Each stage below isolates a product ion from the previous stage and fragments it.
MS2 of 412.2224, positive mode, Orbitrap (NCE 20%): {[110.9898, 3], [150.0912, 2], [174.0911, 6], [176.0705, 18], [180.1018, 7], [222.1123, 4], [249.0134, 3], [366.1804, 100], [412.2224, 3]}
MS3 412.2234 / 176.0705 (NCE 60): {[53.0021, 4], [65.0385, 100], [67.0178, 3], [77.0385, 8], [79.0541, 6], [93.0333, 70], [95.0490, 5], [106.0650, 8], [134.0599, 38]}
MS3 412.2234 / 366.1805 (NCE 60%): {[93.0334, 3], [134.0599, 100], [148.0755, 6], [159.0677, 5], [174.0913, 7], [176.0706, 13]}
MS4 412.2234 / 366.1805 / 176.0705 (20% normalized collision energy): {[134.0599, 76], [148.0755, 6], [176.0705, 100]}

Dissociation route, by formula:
C23H30N3O4+, minus C13H20N2O2 gives C10H10NO2+
C23H30N3O4+, minus C2H6O gives C21H24N3O3+, minus C11H14N2O gives C10H10NO2+
Adduct: [M+H]+
Formula: C23H29N3O4
Class: Organoheterocyclic compounds > Indoles and derivatives
Smiles: CCOC(=O)c1c(C)[nH]c(CCC(=O)NCCc2c[nH]c3ccc(OC)cc23)c1C
Name: ETHYL 5-(2-{[2-(5-METHOXY-1H-INDOL-3-YL)ETHYL]CARBAMOYL}ETHYL)-2,4-DIMETHYL-1H-PYRROLE-3-CARBOXYLATE
